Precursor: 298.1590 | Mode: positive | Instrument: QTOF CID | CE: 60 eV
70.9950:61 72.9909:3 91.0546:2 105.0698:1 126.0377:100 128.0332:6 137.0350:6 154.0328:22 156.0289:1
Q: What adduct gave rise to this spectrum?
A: [M+H]+
Q: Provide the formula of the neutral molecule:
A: C14H23N3O2S
Q: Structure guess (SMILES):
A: CCc1nc(CC(=O)NC(C)C(=O)NC(C)(C)C)cs1
Q: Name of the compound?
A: N-tert-butyl-2-[2-(2-ethyl-1,3-thiazol-4-yl)acetamido]propanamide
